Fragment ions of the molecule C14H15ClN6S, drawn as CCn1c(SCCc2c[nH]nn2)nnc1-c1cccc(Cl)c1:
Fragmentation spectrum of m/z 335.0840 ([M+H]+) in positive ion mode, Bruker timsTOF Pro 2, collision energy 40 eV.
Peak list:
Large (above 30% of base peak): [138.011	212.005 [C8H7ClN3S+]	240.036 [C10H11ClN3S+]]
Medium (5-30%): [68.050	153.022	154.030	180.033 [C8H7ClN3+]	238.021 [C10H9ClN3S+]]
CCS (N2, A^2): 178.2
